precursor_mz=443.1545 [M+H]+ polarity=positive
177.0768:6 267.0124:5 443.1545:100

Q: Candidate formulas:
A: C22H23FN4O3S (-0.6 ppm), C21H31Cl2F3S (-0.8 ppm), C10H23F4N8O5P (+1.6 ppm), C25H22N4O2S (+2.0 ppm), C16H25ClF6N2O3 (+3.2 ppm); 122 CHNOPSFCl formulas within 5 ppm
Q: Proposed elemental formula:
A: C22H23FN4O3S
Q: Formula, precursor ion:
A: C22H24FN4O3S+
Q: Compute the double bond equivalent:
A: 13
Q: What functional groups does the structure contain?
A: methoxy, sulfonamide, benzene ring, piperazine, aryl fluoride
Q: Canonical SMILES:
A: COc1ccc(F)cc1S(=O)(=O)N1CCN(c2ccc(-c3ccccc3C)nn2)CC1
Q: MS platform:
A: Orbitrap ID-X
Q: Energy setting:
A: NCE 20
